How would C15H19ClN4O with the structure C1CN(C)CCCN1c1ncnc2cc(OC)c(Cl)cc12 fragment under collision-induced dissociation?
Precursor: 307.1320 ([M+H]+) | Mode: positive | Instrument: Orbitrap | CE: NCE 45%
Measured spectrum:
195.032 = 100 <C9H8ClN2O+>, 250.074 = 99 <C12H13ClN3O+>, 236.058 = 71 <C11H11ClN3O+>, 222.043 = 62 <C10H9ClN3O+>, 72.080 = 54 <C4H10N+>, 113.107 = 16 <C6H13N2+>, 70.065 = 14 <C4H8N+>, 235.050 = 13 <C11H10ClN3O+>, 58.065 = 8 <C3H8N+>, 209.047 = 8, 207.055 = 7, 44.049 = 6 <C2H6N+>, 84.080 = 6 <C5H10N+>, 128.106 = 4, 187.074 = 4, 221.035 = 4 <C10H8ClN3O+>
